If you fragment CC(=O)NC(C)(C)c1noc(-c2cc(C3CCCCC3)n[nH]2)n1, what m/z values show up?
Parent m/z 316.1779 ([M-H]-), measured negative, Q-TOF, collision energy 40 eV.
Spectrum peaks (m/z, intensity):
high (over 30%): m/z 149.1085 217.1092
mid (5 to 30%): m/z 174.1035 190.0989 256.1558
low (up to 5%): m/z 207.1235
CCS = 190.6
